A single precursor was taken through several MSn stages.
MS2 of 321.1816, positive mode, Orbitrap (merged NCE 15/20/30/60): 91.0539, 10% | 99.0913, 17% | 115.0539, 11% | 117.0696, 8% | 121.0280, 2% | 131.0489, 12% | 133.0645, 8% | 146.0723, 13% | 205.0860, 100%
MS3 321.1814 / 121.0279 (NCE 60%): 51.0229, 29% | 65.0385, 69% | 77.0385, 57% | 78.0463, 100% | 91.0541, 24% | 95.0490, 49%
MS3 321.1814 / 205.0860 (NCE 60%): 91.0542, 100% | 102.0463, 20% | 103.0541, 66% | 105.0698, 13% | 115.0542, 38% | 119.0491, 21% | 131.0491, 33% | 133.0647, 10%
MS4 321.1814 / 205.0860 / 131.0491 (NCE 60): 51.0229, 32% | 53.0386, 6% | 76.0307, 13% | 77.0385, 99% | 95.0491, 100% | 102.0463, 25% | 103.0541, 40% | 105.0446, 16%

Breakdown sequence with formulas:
C17H25N2O4+, minus C5H12N2O gives C12H13O3+, minus C3H6O2 gives C9H7O+
- Which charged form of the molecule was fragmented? [M+H]+
- Identify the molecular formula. C17H24N2O4
- Structural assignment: C=CCc1cc(C(=O)NCCCC(=O)NC)cc(OC)c1OC
